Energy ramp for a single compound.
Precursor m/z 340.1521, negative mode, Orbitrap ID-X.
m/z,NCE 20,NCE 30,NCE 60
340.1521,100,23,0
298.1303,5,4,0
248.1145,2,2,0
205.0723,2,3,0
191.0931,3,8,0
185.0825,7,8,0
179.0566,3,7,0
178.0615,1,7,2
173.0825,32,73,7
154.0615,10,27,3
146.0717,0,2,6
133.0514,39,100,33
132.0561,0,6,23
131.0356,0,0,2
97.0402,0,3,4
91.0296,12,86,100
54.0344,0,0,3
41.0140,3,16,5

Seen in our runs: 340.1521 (C16H18N7O2-) tops the low-energy scan, 91.0296 (C5H3N2-) tops the high-energy scan.
1. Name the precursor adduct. [M-H]-
2. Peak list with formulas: 173.0825 C9H9N4-, 154.0615 C6H8N3O2-, 133.0514 C6H5N4-, 132.0561 C7H6N3-, 91.0296 C5H3N2-
3. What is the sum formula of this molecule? C16H19N7O2
4. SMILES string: Cn1c(N2CCC(Nc3ncnn4cccc34)C2)cc(=O)n(C)c1=O
